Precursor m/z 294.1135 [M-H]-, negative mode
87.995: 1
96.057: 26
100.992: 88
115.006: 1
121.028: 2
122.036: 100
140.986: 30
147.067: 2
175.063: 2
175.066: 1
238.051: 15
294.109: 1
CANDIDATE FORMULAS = C10H19ClFN5O2 (-1.2 ppm), C13H18ClN5O (+2.7 ppm), C16H16F3NO (+8.1 ppm); 30 CHNOPSFCl formulas within 10 ppm
FORMULA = C13H18ClN5O
SMILES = Cc1cc(NC(=O)Cn2cc(Cl)cn2)n(C(C)(C)C)n1
INSTRUMENT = Bruker timsTOF Pro 2
COLLISION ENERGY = 40 eV
CCS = 172.9
